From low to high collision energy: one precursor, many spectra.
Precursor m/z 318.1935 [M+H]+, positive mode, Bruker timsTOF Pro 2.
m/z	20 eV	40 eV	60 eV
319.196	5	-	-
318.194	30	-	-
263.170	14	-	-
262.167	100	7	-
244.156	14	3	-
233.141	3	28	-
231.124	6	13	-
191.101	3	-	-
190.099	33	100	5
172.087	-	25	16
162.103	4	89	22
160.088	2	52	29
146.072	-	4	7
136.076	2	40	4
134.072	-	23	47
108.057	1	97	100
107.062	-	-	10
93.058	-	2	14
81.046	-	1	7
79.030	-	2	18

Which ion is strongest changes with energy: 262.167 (C13H20N5O+) at the low end, 108.057 (C5H6N3+) at the high end.
{"fragments": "262.167 C13H20N5O+, 244.156 C13H18N5+, 233.141 C12H17N4O+, 231.124 C12H15N4O+, 190.099 C10H12N3O+, 172.087 C10H10N3+, 162.103 C9H12N3+, 160.088 C9H10N3+", "formula": "C16H23N5O2", "smiles": "CCC(=O)N1CCN(C(=O)C2CCN(c3cnccn3)CC2)C1"}
